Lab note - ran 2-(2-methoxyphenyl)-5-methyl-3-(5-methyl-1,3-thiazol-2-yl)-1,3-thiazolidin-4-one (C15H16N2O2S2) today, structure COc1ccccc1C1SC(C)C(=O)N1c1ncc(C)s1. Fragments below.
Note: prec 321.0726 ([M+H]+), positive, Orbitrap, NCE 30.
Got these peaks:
big peaks, above 30% of base peak | 233.0744 [C12H13N2OS+]	213.0151 [C8H9N2OS2+]
mid-size peaks, 5-30% | 185.0201 [C7H9N2S2+]	141.0480 [C6H9N2S+]	141.0116 [C5H5N2OS+]
small peaks, below 5% | 321.0727 [C15H17N2O2S2+]	125.0169 [C5H5N2S+]	169.0430 [C7H9N2OS+]
